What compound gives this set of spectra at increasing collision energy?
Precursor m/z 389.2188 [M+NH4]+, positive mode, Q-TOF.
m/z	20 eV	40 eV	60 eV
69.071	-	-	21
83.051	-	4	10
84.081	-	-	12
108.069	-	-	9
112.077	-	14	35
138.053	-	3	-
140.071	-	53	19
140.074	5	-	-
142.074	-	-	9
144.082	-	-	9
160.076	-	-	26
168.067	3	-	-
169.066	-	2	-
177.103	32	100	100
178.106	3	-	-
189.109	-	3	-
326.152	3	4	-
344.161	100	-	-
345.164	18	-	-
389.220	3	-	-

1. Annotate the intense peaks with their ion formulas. 344.161 C18H22N3O4+, 140.071 C7H10NO2+, 112.077 C6H10NO+, 84.081 C5H10N+, 83.051 C5H7O+, 69.071 C5H9+
2. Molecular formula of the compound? C20H25N3O4
3. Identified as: 1-(3-{3-[4-(propan-2-yl)phenyl]-1,2,4-oxadiazol-5-yl}propanoyl)piperidine-2-carboxylic acid
4. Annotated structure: CC(C)c1ccc(-c2noc(CCC(=O)N3CCCCC3C(=O)O)n2)cc1
